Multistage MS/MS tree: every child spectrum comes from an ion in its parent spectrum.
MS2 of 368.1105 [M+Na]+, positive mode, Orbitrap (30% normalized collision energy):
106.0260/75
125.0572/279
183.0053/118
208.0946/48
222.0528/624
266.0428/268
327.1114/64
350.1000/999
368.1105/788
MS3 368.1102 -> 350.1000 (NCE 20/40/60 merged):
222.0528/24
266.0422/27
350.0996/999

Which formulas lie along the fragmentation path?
C18H19NNaO6+ -(H2O)-> C18H17NNaO5+
FORMULA	C18H19NO6
SMILES	CC1=C(C(=O)OCC2CCCO2)C2(O)C(=O)c3ccccc3C2(O)N1
